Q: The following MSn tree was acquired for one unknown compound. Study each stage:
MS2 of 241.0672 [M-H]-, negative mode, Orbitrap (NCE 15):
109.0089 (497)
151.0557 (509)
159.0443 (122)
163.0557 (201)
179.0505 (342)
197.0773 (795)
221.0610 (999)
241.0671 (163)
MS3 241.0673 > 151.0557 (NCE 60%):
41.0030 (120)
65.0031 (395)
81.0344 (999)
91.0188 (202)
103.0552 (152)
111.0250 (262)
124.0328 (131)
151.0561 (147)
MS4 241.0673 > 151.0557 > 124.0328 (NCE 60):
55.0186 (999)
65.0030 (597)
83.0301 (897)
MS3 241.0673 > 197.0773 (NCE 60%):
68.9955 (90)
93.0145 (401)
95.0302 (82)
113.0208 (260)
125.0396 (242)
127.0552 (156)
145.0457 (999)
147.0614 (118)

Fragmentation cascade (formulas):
C12H11F2O3- -(CO2)-> C11H11F2O-
1. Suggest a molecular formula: C12H12F2O3
2. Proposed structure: O=C(O)C1(c2ccc(F)cc2F)CCOCC1
